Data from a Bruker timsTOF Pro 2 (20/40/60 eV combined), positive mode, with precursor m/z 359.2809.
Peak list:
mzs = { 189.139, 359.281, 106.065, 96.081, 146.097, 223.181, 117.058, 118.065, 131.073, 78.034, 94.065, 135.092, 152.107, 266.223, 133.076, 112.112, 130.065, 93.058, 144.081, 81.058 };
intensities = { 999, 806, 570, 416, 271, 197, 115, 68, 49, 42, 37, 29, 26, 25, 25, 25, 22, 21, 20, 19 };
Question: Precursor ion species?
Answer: [M+H]+
Question: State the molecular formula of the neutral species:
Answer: C21H34N4O
Question: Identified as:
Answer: 3-[methyl({1-[2-(pyridin-2-yl)ethyl]piperidin-4-yl})amino]-1-(propan-2-yl)piperidin-2-one
Question: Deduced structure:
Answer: CC(C)N1CCCC(N(C)C2CCN(CCc3ccccn3)CC2)C1=O
